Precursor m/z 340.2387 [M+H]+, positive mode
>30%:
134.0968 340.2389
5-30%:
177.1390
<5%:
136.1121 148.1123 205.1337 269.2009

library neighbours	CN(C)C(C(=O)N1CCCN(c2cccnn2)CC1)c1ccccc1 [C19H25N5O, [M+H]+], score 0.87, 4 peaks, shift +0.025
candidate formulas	C13H31ClFN7 (+0.2 ppm), C21H29N3O (+1.1 ppm), C16H35FNO3P (-7.2 ppm), C18H33N3OS (-8.9 ppm); 18 CHNOPSFCl formulas within 10 ppm
formula	C21H29N3O
fragments	269.2009 C18H25N2+; 205.1337 C12H17N2O+; 177.1390 C11H17N2+; 134.0968 C9H12N+
smiles	CCc1cccc(C)c1NC(=O)CN(C)Cc1cccc(N(C)C)c1
instrument	Bruker timsTOF Pro 2
collision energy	20 eV
ccs	184.7
